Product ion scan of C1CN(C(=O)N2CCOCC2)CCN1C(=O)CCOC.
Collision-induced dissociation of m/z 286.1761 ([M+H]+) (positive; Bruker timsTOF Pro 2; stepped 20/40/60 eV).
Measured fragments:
big peaks, 30-100%: 113.0716 [C5H9N2O+] 114.0555 [C5H8NO2+] 199.1085 [C9H15N2O3+] 200.1401 [C9H18N3O2+] 286.1766 [C13H24N3O4+] | mid-size peaks, 5-30%: 70.0298 [C3H4NO+] 167.0822 [C8H11N2O2+] 254.1507 [C12H20N3O3+] | small peaks, 0-5%: 71.0615 [C3H7N2+] 85.0771 [C4H9N2+] 87.0451 [C4H7O2+] 139.0510 [C6H7N2O2+]
